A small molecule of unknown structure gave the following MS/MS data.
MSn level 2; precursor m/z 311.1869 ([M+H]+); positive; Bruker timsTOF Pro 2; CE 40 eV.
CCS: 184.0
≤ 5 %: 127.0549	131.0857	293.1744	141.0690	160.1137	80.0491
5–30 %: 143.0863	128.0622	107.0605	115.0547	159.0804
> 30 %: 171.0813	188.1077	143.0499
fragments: 188.1077 C12H14NO+; 171.0813 C12H11O+; 143.0499 C10H7O+
formula: C18H22N4O
rdbe: 10
groups: amide; primary amine; aniline nitrogen; benzene ring; pyridine
smiles: c1c(N)ccnc1CNC(=O)c1ccc2c(c1)C(CN)CCC2
